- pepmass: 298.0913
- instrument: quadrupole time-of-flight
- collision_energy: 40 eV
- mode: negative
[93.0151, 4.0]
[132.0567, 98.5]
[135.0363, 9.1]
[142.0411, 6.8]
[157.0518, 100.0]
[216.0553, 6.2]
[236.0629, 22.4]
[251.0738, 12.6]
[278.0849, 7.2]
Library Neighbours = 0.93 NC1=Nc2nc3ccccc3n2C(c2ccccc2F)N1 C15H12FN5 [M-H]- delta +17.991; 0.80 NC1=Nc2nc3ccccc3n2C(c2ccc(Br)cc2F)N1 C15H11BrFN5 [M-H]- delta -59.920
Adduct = [M-H]-
Formula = C15H11F2N5
Fragments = 278.0849 C15H9FN5-; 236.0629 C14H7FN3-; 216.0553 C14H6N3-; 157.0518 C8H5N4-; 142.0411 C8H4N3-; 93.0151 C6H2F-
Smiles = NC1=Nc2nc3ccccc3n2C(c2ccc(F)cc2F)N1
